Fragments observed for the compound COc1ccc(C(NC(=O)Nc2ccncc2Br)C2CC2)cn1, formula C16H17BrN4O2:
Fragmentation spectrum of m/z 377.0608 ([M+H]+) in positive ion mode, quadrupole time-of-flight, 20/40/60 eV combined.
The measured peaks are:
93.045/31
94.053/104
130.066/24
146.060/44
147.068/61
162.092/113
172.971/999
205.098/20
377.061/59
CCS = 180.3
